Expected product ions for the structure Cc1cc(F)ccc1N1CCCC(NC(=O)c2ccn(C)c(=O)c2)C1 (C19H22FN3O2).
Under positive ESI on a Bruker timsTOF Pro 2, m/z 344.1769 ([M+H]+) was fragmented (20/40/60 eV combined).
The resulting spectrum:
strong (>30%): 192.1187 [C12H15FN+] 219.1132 [C12H15N2O2+] 344.1775 [C19H23FN3O2+]
medium (5-30%): 80.0498 [C5H6N+] 108.0445 [C6H6NO+] 109.0453 [C7H6F+] 136.0398 [C7H6NO2+] 136.0559 [C8H7FN+] 138.0713 [C8H9FN+] 149.0642 [C9H8FN+] 164.0875 [C10H11FN+] 177.0951 [C11H12FN+]
